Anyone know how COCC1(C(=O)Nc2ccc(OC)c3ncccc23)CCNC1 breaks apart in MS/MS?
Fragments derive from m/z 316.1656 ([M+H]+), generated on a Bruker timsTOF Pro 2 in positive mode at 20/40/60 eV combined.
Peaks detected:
82.065 | 0.13 C5H8N+
110.060 | 0.39 C6H8NO+
159.056 | 0.15 C9H7N2O+
160.064 | 0.32 C9H8N2O+
172.063 | 0.14 C10H8N2O+
175.087 | 0.45 C10H11N2O+
186.043 | 0.11 C10H6N2O2+
187.087 | 0.31 C11H11N2O+
201.066 | 0.14 C11H9N2O2+
255.112 | 0.19 C15H15N2O2+
284.140 | 0.17 C16H18N3O2+
316.166 | 1.00 C17H22N3O3+
